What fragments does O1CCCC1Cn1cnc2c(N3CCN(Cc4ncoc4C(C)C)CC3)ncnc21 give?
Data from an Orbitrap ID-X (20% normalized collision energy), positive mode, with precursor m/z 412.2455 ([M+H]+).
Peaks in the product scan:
big peaks	412.2451
mid-size peaks	246.1348
small peaks	124.0755, 289.1769
